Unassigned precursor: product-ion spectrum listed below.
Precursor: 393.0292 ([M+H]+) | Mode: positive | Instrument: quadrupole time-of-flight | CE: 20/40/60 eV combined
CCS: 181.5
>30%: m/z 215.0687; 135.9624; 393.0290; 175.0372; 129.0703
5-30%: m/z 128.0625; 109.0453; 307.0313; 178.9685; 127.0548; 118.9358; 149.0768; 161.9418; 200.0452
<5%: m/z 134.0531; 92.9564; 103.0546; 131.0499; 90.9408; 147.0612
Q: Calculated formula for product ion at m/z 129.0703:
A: C10H9+
Q: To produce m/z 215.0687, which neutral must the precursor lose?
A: C4H3ClN2O2S
Q: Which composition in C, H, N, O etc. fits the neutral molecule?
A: C15H12ClF3N2O3S
Q: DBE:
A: 9
Q: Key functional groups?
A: amide, phenol, benzene ring, trifluoromethyl, aryl chloride
Q: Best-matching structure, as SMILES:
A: c1(C2CC(NC(=O)c3snc(O)c3Cl)C2)cccc(OC(F)(F)F)c1
